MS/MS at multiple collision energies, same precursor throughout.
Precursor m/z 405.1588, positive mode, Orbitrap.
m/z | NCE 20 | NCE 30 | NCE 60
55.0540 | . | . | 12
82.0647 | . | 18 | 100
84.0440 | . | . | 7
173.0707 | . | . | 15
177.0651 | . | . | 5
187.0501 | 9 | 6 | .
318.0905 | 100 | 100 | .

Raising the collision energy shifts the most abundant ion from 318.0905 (C15H16N3O3S+) to 82.0647 (C5H8N+).
Question: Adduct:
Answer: [M+H]+
Question: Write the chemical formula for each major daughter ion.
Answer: 318.0905 C15H16N3O3S+; 173.0707 C10H9N2O+; 82.0647 C5H8N+; 55.0540 C4H7+
Question: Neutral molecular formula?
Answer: C19H24N4O4S
Question: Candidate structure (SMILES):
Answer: O=c1ccc(-c2ccccc2)nn1C1CCN(S(=O)(=O)N2CCOCC2)CC1
